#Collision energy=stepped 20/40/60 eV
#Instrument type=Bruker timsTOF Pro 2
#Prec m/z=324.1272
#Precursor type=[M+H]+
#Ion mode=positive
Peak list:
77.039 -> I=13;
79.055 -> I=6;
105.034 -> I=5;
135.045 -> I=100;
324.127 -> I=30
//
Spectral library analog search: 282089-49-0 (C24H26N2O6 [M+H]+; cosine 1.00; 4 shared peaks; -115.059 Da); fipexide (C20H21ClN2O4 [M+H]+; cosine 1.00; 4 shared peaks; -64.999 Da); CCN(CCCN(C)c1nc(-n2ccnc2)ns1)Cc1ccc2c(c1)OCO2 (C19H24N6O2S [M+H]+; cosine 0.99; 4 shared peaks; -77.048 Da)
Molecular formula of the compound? C16H21NO4S
Write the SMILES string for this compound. O=S1(=O)CCC2(CCCN(Cc3cccc4c3OCO4)C2)C1
